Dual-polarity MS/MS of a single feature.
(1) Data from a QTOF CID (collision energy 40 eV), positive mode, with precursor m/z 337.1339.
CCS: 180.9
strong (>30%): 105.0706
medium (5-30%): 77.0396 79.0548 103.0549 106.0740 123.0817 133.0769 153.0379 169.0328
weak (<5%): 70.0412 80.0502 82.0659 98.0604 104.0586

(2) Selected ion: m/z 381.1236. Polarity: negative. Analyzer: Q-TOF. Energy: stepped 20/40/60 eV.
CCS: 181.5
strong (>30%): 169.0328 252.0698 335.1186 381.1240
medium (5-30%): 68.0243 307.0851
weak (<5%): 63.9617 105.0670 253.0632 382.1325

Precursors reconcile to 336.1266 from 337.1339 as [M+H]+, 336.1254 from 381.1236 as [M+HCOO]-.
- Which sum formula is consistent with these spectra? C15H20N4O3S
- Major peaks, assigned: from the [M+HCOO]- precursor, 335.1186 C15H19N4O3S-; 252.0698 C12H14NO3S-; 169.0328 C8H9O2S-; 68.0243 C2H2N3-
- In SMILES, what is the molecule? C1CC(O)(Cn2ccnn2)CN1S(=O)(=O)c1cccc(CC)c1
